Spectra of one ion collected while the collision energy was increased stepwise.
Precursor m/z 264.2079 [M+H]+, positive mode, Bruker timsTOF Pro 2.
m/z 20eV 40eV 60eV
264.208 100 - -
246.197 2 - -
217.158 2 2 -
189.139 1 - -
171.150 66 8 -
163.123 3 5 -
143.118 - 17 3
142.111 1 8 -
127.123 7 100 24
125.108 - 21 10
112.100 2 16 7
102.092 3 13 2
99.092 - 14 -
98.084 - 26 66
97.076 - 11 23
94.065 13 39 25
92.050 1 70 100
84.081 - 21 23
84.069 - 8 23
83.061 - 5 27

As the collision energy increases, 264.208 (C15H26N3O+) gives way to 92.050 (C6H6N+) as the dominant ion.
Elemental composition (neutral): C15H25N3O
In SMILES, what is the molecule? CCC1CN(Cc2cccnc2)CCN1CC(C)O
